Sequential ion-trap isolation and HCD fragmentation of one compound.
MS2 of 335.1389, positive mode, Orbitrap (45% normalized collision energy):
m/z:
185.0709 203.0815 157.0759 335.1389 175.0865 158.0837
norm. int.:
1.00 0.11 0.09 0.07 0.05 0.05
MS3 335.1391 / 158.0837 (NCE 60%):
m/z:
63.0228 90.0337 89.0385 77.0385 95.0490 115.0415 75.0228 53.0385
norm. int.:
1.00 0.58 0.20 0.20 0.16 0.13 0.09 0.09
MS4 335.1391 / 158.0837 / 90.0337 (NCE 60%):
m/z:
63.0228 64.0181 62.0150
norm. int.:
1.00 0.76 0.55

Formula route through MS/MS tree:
C20H19N2O3+, minus C10H9O3 gives C10H10N2+
{"adduct": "[M+H]+", "formula": "C20H18N2O3", "name": "2-(4-methylphenyl)-2-oxoethyl 2,3-dimethyl-6-quinoxalinecarboxylate", "smiles": "Cc1ccc(C(=O)COC(=O)c2ccc3nc(C)c(C)nc3c2)cc1"}
